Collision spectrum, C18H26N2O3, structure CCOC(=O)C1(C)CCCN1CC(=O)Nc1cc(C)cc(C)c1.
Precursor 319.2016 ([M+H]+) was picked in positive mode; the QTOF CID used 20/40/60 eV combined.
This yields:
84.081/5; 96.082/25; 98.097/4; 112.113/3; 114.092/5; 124.077/3; 134.097/3; 142.087/2; 142.124/54; 170.119/100; 245.166/67; 319.202/28
